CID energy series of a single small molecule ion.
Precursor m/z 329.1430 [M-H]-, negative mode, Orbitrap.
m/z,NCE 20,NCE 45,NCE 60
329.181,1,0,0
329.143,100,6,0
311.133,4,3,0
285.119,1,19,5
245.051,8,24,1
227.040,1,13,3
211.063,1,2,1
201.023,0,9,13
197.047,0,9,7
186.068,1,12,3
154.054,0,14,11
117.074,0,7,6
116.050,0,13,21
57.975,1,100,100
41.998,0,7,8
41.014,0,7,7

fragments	285.119 C15H17N4S-; 245.051 C11H9N4OS-; 227.040 C11H7N4S-; 201.023 C9H5N4S-; 116.050 C8H6N-
formula	C17H22N4OS
smiles	CCCCCCSc1nnc2c(n1)OC(C)Nc1ccccc1-2
